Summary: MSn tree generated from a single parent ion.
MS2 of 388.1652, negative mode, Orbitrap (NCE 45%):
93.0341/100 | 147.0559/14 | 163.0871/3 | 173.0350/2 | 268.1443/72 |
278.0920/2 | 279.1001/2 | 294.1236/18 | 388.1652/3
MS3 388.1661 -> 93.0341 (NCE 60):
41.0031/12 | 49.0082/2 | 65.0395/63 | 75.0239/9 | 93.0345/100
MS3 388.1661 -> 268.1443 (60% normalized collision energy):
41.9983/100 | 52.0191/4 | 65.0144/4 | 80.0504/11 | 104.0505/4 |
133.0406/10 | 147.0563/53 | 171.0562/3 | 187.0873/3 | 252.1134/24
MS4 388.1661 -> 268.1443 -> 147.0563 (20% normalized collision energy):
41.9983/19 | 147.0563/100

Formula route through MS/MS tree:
C23H22N3O3- -(C17H17N3O2)-> C6H5O-
C23H22N3O3- -(C7H4O2)-> C16H18N3O- -(C8H11N)-> C8H7N2O-
Precursor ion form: [M-H]-. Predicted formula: C23H23N3O3. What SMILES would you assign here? Cc1ccc(NC(=O)c2cccc(N(C)C)c2)cc1NC(=O)c1ccc(O)cc1.
